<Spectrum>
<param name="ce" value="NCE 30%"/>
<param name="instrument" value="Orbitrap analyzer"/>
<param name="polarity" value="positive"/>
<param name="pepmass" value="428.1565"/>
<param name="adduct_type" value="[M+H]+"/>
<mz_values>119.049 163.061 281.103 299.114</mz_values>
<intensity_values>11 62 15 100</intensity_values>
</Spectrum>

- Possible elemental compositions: C20H21N5O6 (+0.1 ppm), C20H29NO5S2 (+1.2 ppm), C17H30FNO6S2 (-1.5 ppm), C12H25N7O8S (+1.6 ppm), C15H29F4NO4S2 (+4.2 ppm); 87 CHNOPSFCl formulas within 5 ppm
- Molecular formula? C20H21N5O6
- So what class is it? Amino acids, peptides, and analogues
- What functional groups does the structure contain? carboxylic acid, amide, benzene ring, pyrimidine
- Structure, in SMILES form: Nc1nc(=O)c2c(CCc3ccc(C(=O)NC(CCC(=O)O)C(=O)O)cc3)c[nH]c2[nH]1
- Can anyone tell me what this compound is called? (2S)-2-[[4-[2-(4-hydroxy-2-imino-1,7-dihydropyrrolo[2,3-d]pyrimidin-5-yl)ethyl]benzoyl]amino]pentanedioic acid
